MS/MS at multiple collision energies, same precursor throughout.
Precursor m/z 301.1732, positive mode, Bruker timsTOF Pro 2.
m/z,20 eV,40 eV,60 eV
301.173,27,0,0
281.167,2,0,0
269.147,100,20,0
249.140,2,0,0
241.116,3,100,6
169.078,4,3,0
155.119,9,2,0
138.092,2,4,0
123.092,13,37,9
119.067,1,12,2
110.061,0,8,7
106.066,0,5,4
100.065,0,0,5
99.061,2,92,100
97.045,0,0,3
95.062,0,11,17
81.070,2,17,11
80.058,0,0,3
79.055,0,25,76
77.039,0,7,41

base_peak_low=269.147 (C14H19F2N2O+); base_peak_high=99.061 (C6H8F+)
Q: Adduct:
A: [M+H]+
Q: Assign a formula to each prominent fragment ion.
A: 269.147 C14H19F2N2O+; 241.116 C12H15F2N2O+; 119.067 C6H9F2+; 99.061 C6H8F+; 81.070 C6H9+
Q: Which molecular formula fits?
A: C15H22F2N2O2
Q: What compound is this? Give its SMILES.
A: COCCC1(c2noc(C3CCCC(F)(F)C3)n2)CCC1
